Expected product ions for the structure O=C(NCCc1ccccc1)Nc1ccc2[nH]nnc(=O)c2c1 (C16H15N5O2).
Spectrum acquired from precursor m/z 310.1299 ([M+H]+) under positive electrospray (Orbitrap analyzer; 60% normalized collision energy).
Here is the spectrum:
ions <- data.frame(mz = c(79.0540, 80.0492, 90.0336, 95.0489, 103.0540, 105.0445, 105.0697, 106.0286, 106.0523, 107.0602, 108.0442, 133.0395, 134.0473, 161.0344, 163.0613, 189.0407),
  int = c(17, 86, 8, 6, 11, 17, 95, 8, 16, 100, 14, 13, 14, 9, 67, 14),
  ann = c("C6H7+", NA, NA, NA, "C8H7+", NA, "C8H9+", NA, NA, NA, NA, NA, NA, NA, "C7H7N4O+", "C8H5N4O2+"))
